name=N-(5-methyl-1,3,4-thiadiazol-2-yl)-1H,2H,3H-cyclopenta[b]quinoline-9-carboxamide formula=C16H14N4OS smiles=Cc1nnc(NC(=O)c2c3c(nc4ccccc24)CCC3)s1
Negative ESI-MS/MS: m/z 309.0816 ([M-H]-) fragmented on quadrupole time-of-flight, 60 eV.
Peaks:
LARGE (30-100%): 166.066 [C12H8N-] 193.077 [C13H9N2-] 236.082 168.082 [C12H10N-] | MEDIUM (5-30%): 191.063 [C13H7N2-] 114.013 [C3H4N3S-] | SMALL (0-5%): 72.986
Ion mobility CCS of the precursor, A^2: 175.7
